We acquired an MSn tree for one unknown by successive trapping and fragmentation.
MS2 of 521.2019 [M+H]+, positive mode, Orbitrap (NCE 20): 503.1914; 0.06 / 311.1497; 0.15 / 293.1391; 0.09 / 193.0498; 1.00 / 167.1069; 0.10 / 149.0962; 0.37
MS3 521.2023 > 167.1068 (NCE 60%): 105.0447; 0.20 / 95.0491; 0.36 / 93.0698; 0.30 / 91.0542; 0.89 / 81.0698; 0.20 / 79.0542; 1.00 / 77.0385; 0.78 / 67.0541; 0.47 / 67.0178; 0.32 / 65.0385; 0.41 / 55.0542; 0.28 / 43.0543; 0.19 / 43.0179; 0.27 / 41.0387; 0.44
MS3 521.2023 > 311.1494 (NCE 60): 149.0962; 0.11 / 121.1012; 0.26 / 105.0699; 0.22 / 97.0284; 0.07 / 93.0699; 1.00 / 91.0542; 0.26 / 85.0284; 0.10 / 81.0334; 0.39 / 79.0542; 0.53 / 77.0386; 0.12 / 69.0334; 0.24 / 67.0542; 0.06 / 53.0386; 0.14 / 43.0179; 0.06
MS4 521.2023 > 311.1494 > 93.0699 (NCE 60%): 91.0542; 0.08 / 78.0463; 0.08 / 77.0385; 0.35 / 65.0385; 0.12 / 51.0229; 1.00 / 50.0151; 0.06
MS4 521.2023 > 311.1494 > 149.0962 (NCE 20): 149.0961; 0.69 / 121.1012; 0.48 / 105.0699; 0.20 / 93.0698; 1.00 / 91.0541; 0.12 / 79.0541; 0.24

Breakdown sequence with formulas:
C26H33O11+ -(C16H18O9)-> C10H15O2+
C26H33O11+ -(C10H10O5)-> C16H23O6+ -(C9H14O6)-> C7H9+
C26H33O11+ -(C10H10O5)-> C16H23O6+ -(C6H10O5)-> C10H13O+
Assigned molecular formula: C26H32O11
Predicted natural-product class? Polyketides / Chromanes / Chromones
Please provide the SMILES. Cc1cc(=O)c2c(O)cc(OC3OC(COC(=O)C4=CCC(C(C)(C)O)CC4)C(O)C(O)C3O)cc2o1
Structure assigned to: cypellocarpin C
Occurrence, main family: Myrtaceae
